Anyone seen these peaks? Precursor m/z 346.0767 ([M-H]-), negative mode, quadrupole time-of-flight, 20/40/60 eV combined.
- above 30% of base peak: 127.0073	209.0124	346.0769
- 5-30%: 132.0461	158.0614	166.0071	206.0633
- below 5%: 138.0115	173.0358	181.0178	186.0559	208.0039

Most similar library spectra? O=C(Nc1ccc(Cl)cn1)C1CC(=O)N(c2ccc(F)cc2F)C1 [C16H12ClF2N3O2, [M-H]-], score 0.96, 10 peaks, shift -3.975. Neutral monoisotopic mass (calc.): 347.0837. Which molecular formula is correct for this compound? C17H15ClFN3O2. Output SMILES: Cc1ccc(N2CC(C(=O)Nc3ccc(Cl)cn3)CC2=O)c(F)c1.
